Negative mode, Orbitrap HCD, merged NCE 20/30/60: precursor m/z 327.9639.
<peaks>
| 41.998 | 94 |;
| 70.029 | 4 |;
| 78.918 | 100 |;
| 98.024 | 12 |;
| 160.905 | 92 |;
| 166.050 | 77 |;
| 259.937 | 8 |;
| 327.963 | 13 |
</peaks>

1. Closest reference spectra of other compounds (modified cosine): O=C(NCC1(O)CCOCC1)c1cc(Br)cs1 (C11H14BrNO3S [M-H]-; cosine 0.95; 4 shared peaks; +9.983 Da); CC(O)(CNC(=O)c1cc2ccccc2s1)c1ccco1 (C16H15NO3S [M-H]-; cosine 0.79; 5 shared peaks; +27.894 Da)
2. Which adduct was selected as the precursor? [M-H]-
3. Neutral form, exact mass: 328.9721
4. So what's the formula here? C12H12BrNO3S
5. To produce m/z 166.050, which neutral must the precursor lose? C4H3BrS
6. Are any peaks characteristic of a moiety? 78.918 = bromide; 41.998 = cyanate
7. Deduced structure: CC(O)(CNC(=O)c1cc(Br)cs1)c1ccco1
